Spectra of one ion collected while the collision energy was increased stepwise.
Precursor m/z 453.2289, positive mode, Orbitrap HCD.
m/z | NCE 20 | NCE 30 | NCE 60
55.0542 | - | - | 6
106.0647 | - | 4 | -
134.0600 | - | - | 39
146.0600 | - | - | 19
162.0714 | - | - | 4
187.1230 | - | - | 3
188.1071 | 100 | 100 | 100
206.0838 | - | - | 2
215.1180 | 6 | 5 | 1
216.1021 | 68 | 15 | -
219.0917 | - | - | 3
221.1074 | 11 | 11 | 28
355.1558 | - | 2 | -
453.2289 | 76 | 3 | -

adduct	[M+H]+
formula	C28H28N4O2
smiles	CC(C)C(C(=O)NC(Cc1ccccc1)c1nc2ccccc2[nH]1)N1Cc2ccccc2C1=O
